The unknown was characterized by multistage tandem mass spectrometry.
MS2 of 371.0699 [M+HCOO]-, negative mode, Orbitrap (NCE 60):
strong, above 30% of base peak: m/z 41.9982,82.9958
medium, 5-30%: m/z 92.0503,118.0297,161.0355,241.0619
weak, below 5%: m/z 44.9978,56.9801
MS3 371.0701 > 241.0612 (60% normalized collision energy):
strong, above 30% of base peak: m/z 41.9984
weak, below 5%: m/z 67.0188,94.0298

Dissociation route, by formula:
C18H15N2O5S- -(C5H6O2S)-> C13H9N2O3-
1. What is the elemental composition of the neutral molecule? C17H14N2O3S
2. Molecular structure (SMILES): O=C(NCc1ccco1)c1cccc(NC(=O)c2cccs2)c1
